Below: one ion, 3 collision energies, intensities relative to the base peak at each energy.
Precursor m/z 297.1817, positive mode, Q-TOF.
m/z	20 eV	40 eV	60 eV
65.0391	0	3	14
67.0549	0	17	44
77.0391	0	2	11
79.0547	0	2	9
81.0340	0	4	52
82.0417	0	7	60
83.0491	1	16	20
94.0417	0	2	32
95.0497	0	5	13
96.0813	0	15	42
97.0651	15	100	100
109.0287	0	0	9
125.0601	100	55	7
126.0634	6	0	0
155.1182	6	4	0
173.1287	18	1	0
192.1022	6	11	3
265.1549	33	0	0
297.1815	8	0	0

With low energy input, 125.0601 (C7H9O2+) is the prominent product ion; with high energy input, 97.0651 (C6H9O+) is.
{"adduct": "[M+H]+", "fragments": "265.1549 C14H21N2O3+, 192.1022 C11H14NO2+, 173.1287 C8H17N2O2+, 125.0601 C7H9O2+, 97.0651 C6H9O+, 96.0813 C6H10N+, 95.0497 C6H7O+, 94.0417 C6H6O+", "formula": "C15H24N2O4", "smiles": "CNC(=O)CC1(O)CCCN(Cc2ccc(COC)o2)C1"}
